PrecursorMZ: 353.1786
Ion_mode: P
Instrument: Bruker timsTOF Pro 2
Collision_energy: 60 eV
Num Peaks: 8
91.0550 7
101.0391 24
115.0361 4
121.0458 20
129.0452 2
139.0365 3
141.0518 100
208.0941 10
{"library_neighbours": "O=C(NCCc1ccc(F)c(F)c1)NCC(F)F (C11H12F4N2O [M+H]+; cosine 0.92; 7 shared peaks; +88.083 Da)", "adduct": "[M+H]+", "candidate_formulas": "C17H22F2N4O2 (+0.7 ppm), C21H30Cl2 (-3.2 ppm), C12H22F6N4O (+4.4 ppm); 50 CHNOPSFCl formulas within 10 ppm", "formula": "C17H22F2N4O2", "precursor_ion": "C17H23F2N4O2+", "fragments": "208.0941 C12H12F2N+, 141.0518 C8H7F2+, 115.0361 C6H5F2+, 101.0391 C8H5+", "groups": "methoxy; tertiary amine; benzene ring; pyrrolidine; aryl fluoride", "smiles": "CCn1c(C2CC(OC)CN2CCc2ccc(F)c(F)c2)n[nH]c1=O"}
